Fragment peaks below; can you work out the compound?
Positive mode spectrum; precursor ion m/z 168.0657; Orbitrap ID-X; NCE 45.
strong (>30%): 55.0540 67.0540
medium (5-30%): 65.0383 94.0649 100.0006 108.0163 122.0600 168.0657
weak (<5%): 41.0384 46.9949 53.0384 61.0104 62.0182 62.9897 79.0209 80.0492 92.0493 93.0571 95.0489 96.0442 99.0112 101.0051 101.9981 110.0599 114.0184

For [M+H]+ the neutral molecule weighs 168.0657 - 1.0073 = 167.0584.
Formula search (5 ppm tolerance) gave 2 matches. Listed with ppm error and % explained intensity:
C8H9NO3 +1.1 ppm, 87%
C6H11F2NS +2.4 ppm, 68%
With C8H9NO3, the peak at m/z 122.0600 becomes C7H8NO+; with C6H11F2NS it stays unassigned.
On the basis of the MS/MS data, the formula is C8H9NO3 (+1.1 ppm; 5 rings and double bonds).
Can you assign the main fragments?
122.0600 C7H8NO+, loss of formic acid (or H2O + CO) (CH2O2)
110.0599 C6H8NO+, loss of C2H2O2
94.0649 C6H8N+, loss of C2H2O3
93.0571 C6H7N+, loss of C2H3O3
92.0493 C6H6N+, loss of C2H4O3
55.0540 C4H7+, loss of C4H3NO3
53.0384 C4H5+, loss of C4H5NO3
41.0384 C3H5+, loss of C5H5NO3
Taken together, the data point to O=C(O)c1coc(CC2CC2)n1 (C8H9NO3).
